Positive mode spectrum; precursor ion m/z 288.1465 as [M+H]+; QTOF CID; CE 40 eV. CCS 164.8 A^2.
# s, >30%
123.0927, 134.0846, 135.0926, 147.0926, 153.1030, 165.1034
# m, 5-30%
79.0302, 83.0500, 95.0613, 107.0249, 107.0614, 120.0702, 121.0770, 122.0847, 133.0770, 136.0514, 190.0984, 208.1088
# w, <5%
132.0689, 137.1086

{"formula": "C14H17N5O2", "smiles": "Cn1ccnc1C1OCCC1CNC(=O)c1ccncn1"}
